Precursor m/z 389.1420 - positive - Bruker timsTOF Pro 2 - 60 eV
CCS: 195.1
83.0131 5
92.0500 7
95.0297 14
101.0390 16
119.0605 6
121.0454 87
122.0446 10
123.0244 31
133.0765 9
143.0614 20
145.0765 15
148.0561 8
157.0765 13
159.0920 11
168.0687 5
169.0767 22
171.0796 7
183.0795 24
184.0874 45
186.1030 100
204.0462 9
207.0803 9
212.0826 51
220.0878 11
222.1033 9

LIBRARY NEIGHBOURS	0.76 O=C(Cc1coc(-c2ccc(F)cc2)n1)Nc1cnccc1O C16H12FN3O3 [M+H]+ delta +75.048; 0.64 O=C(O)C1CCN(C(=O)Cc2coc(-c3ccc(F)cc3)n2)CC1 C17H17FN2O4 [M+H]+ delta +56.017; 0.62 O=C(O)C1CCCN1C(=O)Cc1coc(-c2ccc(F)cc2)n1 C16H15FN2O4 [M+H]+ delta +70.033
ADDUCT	[M+H]+
NEUTRAL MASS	388.1336
FORMULA	C22H17FN4O2
FRAGMENTS	204.0462 C11H7FNO2+, 186.1030 C11H12N3+, 184.0874 C11H10N3+, 159.0920 C10H11N2+, 157.0765 C10H9N2+, 148.0561 C9H7FN+, 133.0765 C8H9N2+, 95.0297 C6H4F+
SMILES	O=C(Cc1coc(-c2ccc(F)cc2)n1)Nc1ccccc1Nc1ccncc1
